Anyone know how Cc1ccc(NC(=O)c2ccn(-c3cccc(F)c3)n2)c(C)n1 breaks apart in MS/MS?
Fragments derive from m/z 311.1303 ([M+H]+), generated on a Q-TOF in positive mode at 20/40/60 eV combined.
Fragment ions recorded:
109.046 3
121.077 10
136.056 4
149.072 63
163.067 19
189.047 7
293.120 2
311.131 100
Collision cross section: 177.9
